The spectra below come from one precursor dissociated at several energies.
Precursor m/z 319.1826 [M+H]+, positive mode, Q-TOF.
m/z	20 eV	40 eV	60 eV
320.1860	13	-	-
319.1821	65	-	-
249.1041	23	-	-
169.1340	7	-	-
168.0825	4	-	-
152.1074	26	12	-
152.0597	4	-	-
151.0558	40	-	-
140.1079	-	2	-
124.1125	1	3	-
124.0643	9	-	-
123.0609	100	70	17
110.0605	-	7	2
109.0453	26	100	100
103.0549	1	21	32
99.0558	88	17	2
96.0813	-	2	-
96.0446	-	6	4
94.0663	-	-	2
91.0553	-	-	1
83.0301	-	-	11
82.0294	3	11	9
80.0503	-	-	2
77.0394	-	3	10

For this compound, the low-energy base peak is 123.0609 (C8H8F+) and the high-energy base peak is 109.0453 (C7H6F+).
1. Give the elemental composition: C18H23FN2O2
2. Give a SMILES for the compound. CCC(CC)c1cc(CNC(=O)CCc2ccc(F)cc2)on1
